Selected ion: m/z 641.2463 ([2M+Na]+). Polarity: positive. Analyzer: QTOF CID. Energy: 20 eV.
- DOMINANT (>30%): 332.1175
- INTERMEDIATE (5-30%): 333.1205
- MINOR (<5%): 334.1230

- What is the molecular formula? C18H16FN3O
- Exercise: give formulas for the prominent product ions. 332.1175 C18H16FN3NaO+
